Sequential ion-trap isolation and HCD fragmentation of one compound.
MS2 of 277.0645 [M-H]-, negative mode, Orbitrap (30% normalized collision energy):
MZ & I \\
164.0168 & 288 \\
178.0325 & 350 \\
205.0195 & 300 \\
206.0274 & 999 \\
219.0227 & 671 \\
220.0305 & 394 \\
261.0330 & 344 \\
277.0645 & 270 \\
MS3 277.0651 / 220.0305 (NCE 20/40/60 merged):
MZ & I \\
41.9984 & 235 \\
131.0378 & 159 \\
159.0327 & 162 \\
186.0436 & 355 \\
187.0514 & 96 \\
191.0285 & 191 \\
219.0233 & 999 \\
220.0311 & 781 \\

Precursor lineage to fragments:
C13H13N2O3S-, minus C3H5O gives C10H8N2O2S-
formula	C13H14N2O3S
smiles	CC1(O)CN(C(=O)c2ccc3c(c2)NC(=O)CS3)C1
